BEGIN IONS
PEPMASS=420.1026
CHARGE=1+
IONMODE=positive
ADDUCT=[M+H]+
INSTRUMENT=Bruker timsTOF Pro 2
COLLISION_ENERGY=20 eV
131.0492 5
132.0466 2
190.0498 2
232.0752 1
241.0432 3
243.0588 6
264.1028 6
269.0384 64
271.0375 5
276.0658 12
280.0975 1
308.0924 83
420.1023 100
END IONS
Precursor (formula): C22H18N3O4S+
The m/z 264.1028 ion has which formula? C17H14NO2+
Lost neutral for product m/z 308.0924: C4H4N2S
Empirical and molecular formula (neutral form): C22H17N3O4S
Can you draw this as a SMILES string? COC(=O)c1cccc(NC(=O)c2oc3ccccc3c2CSc2ncccn2)c1
Assigned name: methyl 3-{3-[(pyrimidin-2-ylsulfanyl)methyl]-1-benzofuran-2-amido}benzoate
